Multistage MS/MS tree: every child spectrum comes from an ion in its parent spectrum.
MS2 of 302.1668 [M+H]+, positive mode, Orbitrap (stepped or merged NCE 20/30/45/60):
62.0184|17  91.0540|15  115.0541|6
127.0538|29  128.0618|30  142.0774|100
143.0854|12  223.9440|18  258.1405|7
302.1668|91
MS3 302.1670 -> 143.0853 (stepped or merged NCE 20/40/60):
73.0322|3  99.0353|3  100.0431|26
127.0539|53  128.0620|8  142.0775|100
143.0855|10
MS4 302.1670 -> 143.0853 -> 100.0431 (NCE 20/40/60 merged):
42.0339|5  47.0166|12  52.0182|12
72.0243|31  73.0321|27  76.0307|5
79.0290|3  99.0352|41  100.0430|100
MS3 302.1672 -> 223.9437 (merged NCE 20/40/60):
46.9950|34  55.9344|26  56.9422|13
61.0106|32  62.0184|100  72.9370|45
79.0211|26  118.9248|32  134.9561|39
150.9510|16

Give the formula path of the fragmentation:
C17H21FN3O+ -(C6H10FN3O)-> C11H11+
{"formula": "C17H20FN3O", "smiles": "CCc1ncnc(NCC2(c3ccccc3)CC(O)C2)c1F", "name": "(1s,3s)-3-{[(6-ethyl-5-fluoropyrimidin-4-yl)amino]methyl}-3-phenylcyclobutan-1-ol"}
